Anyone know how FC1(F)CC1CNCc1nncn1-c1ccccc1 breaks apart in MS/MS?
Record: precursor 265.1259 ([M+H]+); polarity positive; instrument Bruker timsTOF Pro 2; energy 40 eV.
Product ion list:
0-5%	120.063 [C5H8F2N+], 119.061, 104.050, 91.055
5-30%	91.036 [C4H5F2+], 77.040 [C6H5+]
30-100%	146.072 [C8H8N3+]
